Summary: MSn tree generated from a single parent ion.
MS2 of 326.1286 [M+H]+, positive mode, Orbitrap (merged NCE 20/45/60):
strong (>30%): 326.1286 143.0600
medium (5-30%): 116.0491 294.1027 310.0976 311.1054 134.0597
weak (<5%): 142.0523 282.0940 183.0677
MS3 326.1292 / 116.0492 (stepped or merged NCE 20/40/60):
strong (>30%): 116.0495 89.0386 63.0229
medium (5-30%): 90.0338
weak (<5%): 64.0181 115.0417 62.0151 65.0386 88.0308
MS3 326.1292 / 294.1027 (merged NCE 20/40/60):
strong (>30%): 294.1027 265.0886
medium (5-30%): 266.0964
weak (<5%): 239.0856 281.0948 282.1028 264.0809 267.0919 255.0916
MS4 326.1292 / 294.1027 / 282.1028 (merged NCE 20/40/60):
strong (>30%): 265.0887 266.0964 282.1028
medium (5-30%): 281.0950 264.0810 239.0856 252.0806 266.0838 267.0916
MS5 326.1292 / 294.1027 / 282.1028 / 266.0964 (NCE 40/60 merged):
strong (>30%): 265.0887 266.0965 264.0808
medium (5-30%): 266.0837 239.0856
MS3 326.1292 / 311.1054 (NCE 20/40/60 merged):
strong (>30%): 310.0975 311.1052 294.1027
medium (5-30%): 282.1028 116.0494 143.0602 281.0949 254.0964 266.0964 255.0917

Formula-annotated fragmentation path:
C21H16N3O+, minus CH4O gives C20H12N3+, minus C gives C19H12N3+
C21H16N3O+, minus CH3 gives C20H13N3O+
Write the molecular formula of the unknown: C21H15N3O. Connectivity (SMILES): COc1ccc2ccccc2c1-c1nnc2ccc3ccccc3n12.
